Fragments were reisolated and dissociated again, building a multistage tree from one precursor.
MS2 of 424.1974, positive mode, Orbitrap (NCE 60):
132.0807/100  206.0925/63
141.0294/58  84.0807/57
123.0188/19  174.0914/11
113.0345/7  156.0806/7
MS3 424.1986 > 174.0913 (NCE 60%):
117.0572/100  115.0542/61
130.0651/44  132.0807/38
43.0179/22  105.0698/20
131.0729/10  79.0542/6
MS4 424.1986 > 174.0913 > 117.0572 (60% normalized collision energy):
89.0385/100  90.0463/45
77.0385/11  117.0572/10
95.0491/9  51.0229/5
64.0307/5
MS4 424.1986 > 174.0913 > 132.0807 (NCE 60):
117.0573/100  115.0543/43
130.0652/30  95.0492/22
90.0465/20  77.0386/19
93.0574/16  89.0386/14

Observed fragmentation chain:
C22H26N5O4+ -(C11H14N4O3)-> C11H12NO+ -(C3H5O)-> C8H7N+
C22H26N5O4+ -(C11H14N4O3)-> C11H12NO+ -(C2H2O)-> C9H10N+
Adduct: [M+H]+
Formula: C22H25N5O4
Smiles: CC(=O)N1CCC(NC(=O)C2CCCCN2C(=O)c2ccc(=O)[nH]n2)c2ccccc21
